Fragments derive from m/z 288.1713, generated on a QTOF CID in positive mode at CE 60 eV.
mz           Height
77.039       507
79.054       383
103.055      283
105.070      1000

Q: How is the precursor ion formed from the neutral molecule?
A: [M+H]+
Q: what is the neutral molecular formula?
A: C16H21N3O2
Q: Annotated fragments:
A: 105.070 C8H9+, 103.055 C8H7+, 79.054 C6H7+, 77.039 C6H5+
Q: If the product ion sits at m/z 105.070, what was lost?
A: C8H13N3O2
Q: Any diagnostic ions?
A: 77.039 = phenyl
Q: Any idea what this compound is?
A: N-(3-methyl-1,2-oxazol-5-yl)-2-{methyl[(4-methylphenyl)methyl]amino}propanamide
Q: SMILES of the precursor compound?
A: Cc1ccc(CN(C)C(C)C(=O)Nc2cc(C)no2)cc1
